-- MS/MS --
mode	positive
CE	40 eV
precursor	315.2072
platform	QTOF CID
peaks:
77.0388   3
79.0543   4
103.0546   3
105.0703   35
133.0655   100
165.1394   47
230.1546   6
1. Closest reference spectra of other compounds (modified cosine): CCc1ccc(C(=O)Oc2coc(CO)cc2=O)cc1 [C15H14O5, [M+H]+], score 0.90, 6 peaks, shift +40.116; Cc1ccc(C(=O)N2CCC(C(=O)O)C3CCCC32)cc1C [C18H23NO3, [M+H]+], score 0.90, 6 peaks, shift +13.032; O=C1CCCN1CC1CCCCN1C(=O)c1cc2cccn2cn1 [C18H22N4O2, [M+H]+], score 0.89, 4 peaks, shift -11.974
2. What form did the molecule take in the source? [M+H]+
3. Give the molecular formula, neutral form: C19H26N2O2
4. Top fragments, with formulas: 165.1394 C10H17N2+; 133.0655 C9H9O+; 105.0703 C8H9+
5. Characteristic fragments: 77.0388 = phenyl
6. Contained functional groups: amide, lactam, benzene ring, piperidine
7. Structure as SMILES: Cc1ccc(C(=O)N2CCCCC2CN2CCCC2=O)cc1C
